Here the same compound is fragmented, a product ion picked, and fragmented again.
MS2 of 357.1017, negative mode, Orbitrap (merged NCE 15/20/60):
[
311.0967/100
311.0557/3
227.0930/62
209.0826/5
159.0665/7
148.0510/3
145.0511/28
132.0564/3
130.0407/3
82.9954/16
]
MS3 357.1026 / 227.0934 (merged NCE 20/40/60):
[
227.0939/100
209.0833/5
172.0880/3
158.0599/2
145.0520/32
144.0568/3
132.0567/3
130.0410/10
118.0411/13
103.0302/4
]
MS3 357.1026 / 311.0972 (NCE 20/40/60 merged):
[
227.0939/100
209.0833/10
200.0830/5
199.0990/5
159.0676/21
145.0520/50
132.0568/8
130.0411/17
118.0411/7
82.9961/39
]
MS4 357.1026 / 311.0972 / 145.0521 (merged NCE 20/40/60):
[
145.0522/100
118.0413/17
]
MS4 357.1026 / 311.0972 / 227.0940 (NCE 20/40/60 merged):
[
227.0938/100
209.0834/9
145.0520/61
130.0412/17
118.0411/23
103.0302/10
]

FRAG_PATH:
C17H17N4O3S-, minus C5H6O2S gives C12H11N4O-
C17H17N4O3S-, minus CH2O2 gives C16H15N4OS-, minus C9H10OS gives C7H5N4-
C17H17N4O3S-, minus CH2O2 gives C16H15N4OS-, minus C4H4S gives C12H11N4O-
What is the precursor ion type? [M+HCOO]-
What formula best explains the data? C16H16N4OS
Any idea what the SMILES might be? OC(CNc1ncnc2ncccc12)(c1cccs1)C1CC1
